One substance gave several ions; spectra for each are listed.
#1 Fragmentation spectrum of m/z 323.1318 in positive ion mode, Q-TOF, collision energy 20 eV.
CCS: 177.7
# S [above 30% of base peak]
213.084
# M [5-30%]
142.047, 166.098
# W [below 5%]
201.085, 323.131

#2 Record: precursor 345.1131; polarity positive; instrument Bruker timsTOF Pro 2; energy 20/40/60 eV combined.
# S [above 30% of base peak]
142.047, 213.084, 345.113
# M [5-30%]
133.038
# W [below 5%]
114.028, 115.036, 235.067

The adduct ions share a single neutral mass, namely 322.1245 from 323.1318 as [M+H]+, 322.1239 from 345.1131 as [M+Na]+.
FORMULA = C15H16F2N4O2
FRAGMENTS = from the [M+H]+ precursor, 213.084 C10H11F2N2O+, 142.047 C7H6F2N+
SMILES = CN(CC(=O)Nc1cc(F)cc(F)c1)Cc1noc(C2CC2)n1
NAME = 2-{[(5-cyclopropyl-1,2,4-oxadiazol-3-yl)methyl](methyl)amino}-N-(3,5-difluorophenyl)acetamide
